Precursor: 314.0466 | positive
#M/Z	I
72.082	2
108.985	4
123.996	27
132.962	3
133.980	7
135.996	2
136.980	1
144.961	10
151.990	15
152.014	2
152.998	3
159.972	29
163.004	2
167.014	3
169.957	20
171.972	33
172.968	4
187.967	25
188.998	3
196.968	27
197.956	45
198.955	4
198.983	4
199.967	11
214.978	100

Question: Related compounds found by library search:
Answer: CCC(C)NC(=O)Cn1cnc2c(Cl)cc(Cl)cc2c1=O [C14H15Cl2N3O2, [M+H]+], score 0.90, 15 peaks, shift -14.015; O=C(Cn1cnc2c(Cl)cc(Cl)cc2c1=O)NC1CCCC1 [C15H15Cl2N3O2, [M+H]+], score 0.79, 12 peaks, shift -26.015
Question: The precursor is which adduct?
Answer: [M+H]+
Question: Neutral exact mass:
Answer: 313.0385
Question: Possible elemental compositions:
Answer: C13H13Cl2N3O2 (+2.7 ppm), C10H9FN5O4P (+5.4 ppm), C9H11N7O2S2 (-7.2 ppm), C13H8N5O3P (+9.1 ppm), C17H7N5S (-9.2 ppm); 70 CHNOPSFCl formulas within 10 ppm
Question: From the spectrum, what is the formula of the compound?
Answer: C13H13Cl2N3O2
Question: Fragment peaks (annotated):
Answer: 214.978 C8H5Cl2N2O+; 198.983 C8H5Cl2N2+; 196.968 C8H3Cl2N2+
Question: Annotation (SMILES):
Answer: Clc1cc(Cl)c2ncn(CC(=O)NC(C)C)c(=O)c2c1
Question: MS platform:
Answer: Bruker timsTOF Pro 2
Question: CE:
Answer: 60 eV
